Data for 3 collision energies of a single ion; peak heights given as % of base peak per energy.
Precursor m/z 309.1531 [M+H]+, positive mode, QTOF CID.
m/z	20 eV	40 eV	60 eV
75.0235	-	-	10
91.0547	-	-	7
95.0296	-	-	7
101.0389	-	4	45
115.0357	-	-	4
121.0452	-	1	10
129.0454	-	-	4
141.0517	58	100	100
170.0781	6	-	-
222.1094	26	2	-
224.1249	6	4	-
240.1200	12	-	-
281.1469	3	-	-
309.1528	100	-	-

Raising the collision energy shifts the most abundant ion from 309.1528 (C15H19F2N4O+) to 141.0517 (C8H7F2+).
Q: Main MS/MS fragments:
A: 240.1200 C13H16F2NO+; 222.1094 C13H14F2N+; 141.0517 C8H7F2+; 101.0389 C8H5+
Q: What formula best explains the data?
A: C15H18F2N4O
Q: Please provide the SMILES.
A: Cc1ccc(F)c(CN2CCC(O)(Cn3ccnn3)C2)c1F
Q: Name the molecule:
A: 1-[(2,6-difluoro-3-methylphenyl)methyl]-3-[(1H-1,2,3-triazol-1-yl)methyl]pyrrolidin-3-ol
